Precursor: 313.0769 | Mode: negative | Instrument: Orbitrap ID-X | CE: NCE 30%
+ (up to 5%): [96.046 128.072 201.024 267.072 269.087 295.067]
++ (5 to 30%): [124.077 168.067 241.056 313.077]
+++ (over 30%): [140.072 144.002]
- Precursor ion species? [M-H]-
- What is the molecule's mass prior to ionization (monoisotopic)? 314.0833
- Candidate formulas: C11H17ClF2N2O4 (-1.0 ppm), C12H21ClFO4P (-2.6 ppm), C14H16ClFN2O3 (+2.6 ppm), C13H19N2O3PS (-3.9 ppm), C20H11FN2O (-4.3 ppm); 28 CHNOPSFCl formulas within 5 ppm
- What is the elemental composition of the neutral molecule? C14H16ClFN2O3
- Which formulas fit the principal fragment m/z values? 241.056 C11H11ClFN2O-, 144.002 C6H4ClFN-, 140.072 C7H10NO2-
- Detected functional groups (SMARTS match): carboxylic acid; amide; tertiary amine; benzene ring; pyrrolidine; aryl fluoride; aryl chloride
- What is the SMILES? CC1(C(=O)O)CCCN1CC(=O)Nc1ccc(F)cc1Cl
